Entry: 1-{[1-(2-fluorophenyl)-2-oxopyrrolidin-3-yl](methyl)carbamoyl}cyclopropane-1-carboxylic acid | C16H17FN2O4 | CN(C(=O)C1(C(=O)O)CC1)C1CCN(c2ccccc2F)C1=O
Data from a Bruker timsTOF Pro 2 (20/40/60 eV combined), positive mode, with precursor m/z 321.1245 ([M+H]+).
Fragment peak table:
mz,intensity,formula
113.024,127,
122.041,94,C7H5FN+
124.056,562,C7H7FN+
207.094,287,C11H12FN2O+
209.109,999,C11H14FN2O+
235.088,83,C12H12FN2O2+
303.115,601,C16H16FN2O3+
321.125,140,C16H18FN2O4+
